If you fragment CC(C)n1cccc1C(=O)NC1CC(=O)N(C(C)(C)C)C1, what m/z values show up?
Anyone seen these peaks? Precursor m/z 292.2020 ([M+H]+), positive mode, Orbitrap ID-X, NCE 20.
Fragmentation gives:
136.076 100 C8H10NO+
153.102 44 C8H13N2O+
236.140 21 C12H18N3O2+
84.044 18 C4H6NO+
140.107 12 C8H14NO+
110.096 9 C7H12N+
111.055 8 C5H7N2O+
292.202 4 C16H26N3O2+
